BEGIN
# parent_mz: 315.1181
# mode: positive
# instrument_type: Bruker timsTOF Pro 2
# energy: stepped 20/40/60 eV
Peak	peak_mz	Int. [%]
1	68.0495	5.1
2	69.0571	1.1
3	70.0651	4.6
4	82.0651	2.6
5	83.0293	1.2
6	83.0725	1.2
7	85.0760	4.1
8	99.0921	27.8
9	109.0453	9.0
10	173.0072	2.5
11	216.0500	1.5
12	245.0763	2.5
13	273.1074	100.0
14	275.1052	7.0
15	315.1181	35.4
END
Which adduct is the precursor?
[M+H]+
Formula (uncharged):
C14H19FN2O3S
Write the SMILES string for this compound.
C1CN(C(C)=O)CCCN1S(=O)(=O)c1cc(F)ccc1C
